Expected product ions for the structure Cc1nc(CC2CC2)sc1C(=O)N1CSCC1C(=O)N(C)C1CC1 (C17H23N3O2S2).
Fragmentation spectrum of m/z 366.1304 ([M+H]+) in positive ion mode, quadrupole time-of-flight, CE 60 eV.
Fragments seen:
70.9954 27 <C3H3S+>, 72.0032 19 <C3H4S+>, 82.0654 31 <C5H8N+>, 99.0266 23, 108.0815 20 <C7H10N+>, 111.0142 11 <C5H5NS+>, 112.0219 72 <C5H6NS+>, 119.0736 12, 124.0228 12 <C6H6NS+>, 138.0370 11 <C7H8NS+>, 139.0090 14 <C6H5NOS+>, 140.0167 15 <C6H6NOS+>, 152.0169 16 <C7H6NOS+>, 152.0530 76 <C8H10NS+>, 153.0608 100 <C8H11NS+>, 180.0469 45 <C9H10NOS+>
